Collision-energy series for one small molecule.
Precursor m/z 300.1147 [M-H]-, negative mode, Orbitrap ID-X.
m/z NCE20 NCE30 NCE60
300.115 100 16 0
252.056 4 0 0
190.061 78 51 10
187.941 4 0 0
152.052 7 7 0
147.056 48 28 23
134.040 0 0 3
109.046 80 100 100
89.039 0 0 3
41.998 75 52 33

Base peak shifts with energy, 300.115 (C16H15FN3O2-) first, then 109.046 (C7H6F-) at the top of the ramp.
Fragments: 190.061 C9H8N3O2-, 147.056 C8H7N2O-, 109.046 C7H6F-, 41.998 CNO-
Formula: C16H16FN3O2
Smiles: O=C(Cc1cccc(F)c1)NC1CCc2n[nH]c(=O)cc2C1
